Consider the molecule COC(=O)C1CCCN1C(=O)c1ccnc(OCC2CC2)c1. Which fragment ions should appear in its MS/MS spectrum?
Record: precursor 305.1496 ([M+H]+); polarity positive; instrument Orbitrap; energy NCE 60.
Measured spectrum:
strong (>30%): 122.0232 [C6H4NO2+]
medium (5-30%): 55.0540 [C4H7+] 94.0283 [C5H4NO+] 191.0813 [C10H11N2O2+]
weak (<5%): 56.0492 [C3H6N+] 67.0175 [C4H3O+] 70.0284 [C3H4NO+]
